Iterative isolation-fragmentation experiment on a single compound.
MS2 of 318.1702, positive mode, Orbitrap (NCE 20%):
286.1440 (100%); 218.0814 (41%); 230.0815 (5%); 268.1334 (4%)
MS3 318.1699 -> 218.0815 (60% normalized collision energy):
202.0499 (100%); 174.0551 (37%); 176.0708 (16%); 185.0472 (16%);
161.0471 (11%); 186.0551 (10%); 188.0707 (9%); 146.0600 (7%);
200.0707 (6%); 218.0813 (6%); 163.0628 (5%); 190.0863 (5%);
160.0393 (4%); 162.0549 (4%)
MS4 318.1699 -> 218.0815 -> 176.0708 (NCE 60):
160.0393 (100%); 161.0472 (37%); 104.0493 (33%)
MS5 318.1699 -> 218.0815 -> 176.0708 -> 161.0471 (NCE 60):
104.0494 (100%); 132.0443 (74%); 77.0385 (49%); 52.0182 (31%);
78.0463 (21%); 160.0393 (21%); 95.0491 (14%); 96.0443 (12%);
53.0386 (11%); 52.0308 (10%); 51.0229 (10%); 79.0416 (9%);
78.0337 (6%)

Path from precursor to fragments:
C18H24NO4+ -(C6H12O)-> C12H12NO3+ -(C2H2O)-> C10H10NO2+ -(CH3)-> C9H7NO2+
Q: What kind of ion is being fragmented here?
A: [M+H]+
Q: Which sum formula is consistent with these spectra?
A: C18H23NO4
Q: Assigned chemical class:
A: Furopyridines
Q: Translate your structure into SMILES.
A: COc1c2c(nc3occc13)C(CC=C(C)C)(OC)C(O)CC2
Q: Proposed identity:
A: Haplophyllidine
Q: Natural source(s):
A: Haplophyllum acutifolium
